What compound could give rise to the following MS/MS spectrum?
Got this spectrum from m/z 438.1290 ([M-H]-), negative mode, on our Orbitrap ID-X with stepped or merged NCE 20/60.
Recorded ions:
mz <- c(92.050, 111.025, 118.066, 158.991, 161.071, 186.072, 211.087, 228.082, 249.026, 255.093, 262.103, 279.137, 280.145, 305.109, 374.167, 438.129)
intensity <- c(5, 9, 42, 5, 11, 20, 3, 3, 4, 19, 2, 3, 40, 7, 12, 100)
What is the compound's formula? C23H22FN3O3S. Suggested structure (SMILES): C1CN(C(=O)c2cccc(NS(=O)(=O)c3cccc(F)c3)c2)CCN1c1ccccc1.
